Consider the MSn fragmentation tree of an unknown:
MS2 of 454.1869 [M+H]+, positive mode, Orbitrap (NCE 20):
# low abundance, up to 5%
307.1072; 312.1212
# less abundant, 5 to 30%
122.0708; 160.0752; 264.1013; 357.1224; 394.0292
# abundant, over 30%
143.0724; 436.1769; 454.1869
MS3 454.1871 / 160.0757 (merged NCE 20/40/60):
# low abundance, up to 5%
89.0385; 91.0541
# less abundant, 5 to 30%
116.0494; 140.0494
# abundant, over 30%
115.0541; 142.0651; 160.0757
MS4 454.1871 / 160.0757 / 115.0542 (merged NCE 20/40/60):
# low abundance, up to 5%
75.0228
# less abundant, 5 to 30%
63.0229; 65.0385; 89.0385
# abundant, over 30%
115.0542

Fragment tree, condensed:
C26H24N5O3+, minus C16H14N4O2 gives C10H10NO+, minus CH3NO gives C9H7+
- Provide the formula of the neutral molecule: C26H23N5O3
- Putative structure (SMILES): COc1ccc(NC(=O)c2cc(C)nc3cc(C)nn23)cc1OCc1ccc2ccccc2n1
